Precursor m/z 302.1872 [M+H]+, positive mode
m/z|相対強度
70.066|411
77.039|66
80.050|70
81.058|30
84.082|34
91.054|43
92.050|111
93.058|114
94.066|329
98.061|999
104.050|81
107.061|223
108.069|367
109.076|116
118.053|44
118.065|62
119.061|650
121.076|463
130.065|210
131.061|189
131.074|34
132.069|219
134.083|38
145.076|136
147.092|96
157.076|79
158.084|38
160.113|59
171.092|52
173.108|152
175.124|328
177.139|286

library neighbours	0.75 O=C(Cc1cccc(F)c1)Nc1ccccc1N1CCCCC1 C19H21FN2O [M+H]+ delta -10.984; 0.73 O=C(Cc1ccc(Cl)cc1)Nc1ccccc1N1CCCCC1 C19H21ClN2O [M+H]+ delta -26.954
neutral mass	301.1790
formula	C17H23N3O2
fragments	121.076 C7H9N2+, 119.061 C7H7N2+, 108.069 C6H8N2+, 98.061 C5H8NO+, 70.066 C4H8N+
groups	amide, lactam, aniline nitrogen, benzene ring, piperidine
smiles	O=C1CCCC(C(=O)Nc2ccccc2N2CCCCC2)N1
instrument	Bruker timsTOF Pro 2
collision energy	60 eV
ccs	172.4
